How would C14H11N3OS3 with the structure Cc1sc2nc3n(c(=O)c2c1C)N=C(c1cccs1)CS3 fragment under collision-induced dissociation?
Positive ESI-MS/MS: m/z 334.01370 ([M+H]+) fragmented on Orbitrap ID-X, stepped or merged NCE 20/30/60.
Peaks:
m_z = { 111.02604,123.01353,138.03705,166.03198,225.01496,275.03069,334.01325 };
rel = { 6,3,10,100,15,38,89 };
